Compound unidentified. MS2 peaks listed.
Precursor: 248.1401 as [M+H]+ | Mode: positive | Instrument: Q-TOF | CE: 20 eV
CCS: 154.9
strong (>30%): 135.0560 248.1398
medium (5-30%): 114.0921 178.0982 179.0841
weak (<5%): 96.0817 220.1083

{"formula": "C13H17N3O2", "smiles": "O=C(c1n[nH]c2c1CCC2)N1CCOCC12CC2"}
